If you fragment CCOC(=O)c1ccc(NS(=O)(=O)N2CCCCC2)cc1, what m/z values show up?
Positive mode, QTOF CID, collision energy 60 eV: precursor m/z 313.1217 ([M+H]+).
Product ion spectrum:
65.0389(6);80.0497(7);81.0337(47);84.0808(55);90.0342(8);92.0495(28);108.0448(100);120.0448(25)
Collision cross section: 173.9
